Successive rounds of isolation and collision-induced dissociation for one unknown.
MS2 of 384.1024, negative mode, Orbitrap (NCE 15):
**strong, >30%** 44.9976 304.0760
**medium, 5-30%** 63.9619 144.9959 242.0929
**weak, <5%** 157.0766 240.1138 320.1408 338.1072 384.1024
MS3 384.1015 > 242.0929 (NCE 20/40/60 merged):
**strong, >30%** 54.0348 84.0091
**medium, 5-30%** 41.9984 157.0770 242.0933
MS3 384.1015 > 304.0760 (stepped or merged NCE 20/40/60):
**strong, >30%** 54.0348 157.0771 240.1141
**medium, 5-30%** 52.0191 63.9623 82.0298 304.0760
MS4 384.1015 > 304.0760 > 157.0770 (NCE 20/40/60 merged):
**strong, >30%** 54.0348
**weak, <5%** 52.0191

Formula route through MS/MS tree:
C19H18N3O4S- -(C5H4O)-> C14H14N3O3S- -(C4H5NO3S)-> C10H9N2-
- Determine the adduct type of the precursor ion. [M-H]-
- Give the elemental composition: C19H19N3O4S
- Output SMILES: Cn1nc(-c2ccccc2)cc1C(=O)N1CC(S(=O)(=O)Cc2ccco2)C1
